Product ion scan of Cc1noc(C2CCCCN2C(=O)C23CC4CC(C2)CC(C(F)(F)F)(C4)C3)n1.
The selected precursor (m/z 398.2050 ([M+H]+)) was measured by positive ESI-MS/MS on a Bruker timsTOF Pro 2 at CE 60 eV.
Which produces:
93.071 2
107.086 6
127.036 8
135.042 5
141.052 8
147.042 16
149.058 4
155.068 3
161.058 24
175.074 8
203.105 100
CCS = 188.2
